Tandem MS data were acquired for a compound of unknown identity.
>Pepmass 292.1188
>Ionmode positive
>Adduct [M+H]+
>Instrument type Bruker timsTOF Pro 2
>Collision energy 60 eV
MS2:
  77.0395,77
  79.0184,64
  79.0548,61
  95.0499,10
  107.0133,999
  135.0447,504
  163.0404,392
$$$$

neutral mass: 291.1107
diagnostic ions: 77.0395 = phenyl
formula: C15H17NO5
rdbe: 8
name: rac-(1R,2S)-2-(2,3-dihydro-1,4-benzodioxine-6-amido)cyclopentane-1-carboxylic acid
smiles: O=C(NC1CCCC1C(=O)O)c1ccc2c(c1)OCCO2
